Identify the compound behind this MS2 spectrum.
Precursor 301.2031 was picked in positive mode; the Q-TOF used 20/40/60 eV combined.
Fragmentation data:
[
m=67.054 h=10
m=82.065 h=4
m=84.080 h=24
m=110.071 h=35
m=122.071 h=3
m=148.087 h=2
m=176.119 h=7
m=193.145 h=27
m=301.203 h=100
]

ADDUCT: [M+H]+
NEUTRAL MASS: 300.1950
PRECURSOR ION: C17H25N4O+
FRAGMENTS: 193.145 C10H17N4+; 176.119 C10H14N3+; 110.071 C5H8N3+; 84.080 C5H10N+; 67.054 C5H7+
DIAGNOSTIC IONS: 84.080 = tetrahydropyridinium (piperidine type)
FORMULA: C17H24N4O
RDBE: 8
GROUPS: amide, aniline nitrogen, piperidine
SMILES: n1nc(NC2CCN(C(=O)CC3C=CCC3)CC2)ccc1C
